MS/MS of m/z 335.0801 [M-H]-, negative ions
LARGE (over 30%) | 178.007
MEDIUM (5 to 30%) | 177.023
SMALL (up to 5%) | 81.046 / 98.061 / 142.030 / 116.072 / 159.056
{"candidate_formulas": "C16H17ClN2O4 (-0.9 ppm), C12H21ClF3O3P (+1.4 ppm), C11H18Cl2N6O2 (+1.6 ppm), C11H17ClF4N2O3 (+3.0 ppm); 44 CHNOPSFCl formulas within 5 ppm", "formula": "C16H17ClN2O4", "fragments": "178.007 C9H5ClNO-; 98.061 C5H8NO-", "groups": "carboxylic acid; amide; benzene ring; pyridine; aryl chloride", "smiles": "O=C(O)CCCCNC(=O)COc1ccc(Cl)c2cccnc12", "instrument": "Orbitrap ID-X", "collision_energy": "NCE 60%"}
